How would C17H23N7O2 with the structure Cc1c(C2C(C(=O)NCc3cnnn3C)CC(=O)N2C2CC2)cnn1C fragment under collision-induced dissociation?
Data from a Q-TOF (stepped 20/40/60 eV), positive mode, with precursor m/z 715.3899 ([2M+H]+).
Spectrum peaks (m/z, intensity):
Abundant (over 30%): m/z 246.1244, 358.1987
Less abundant (5 to 30%): m/z 301.1417
Low abundance (up to 5%): m/z 68.0503, 164.1205, 190.0978, 193.1002, 220.1462, 262.1286, 273.1348
CCS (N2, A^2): 265.5
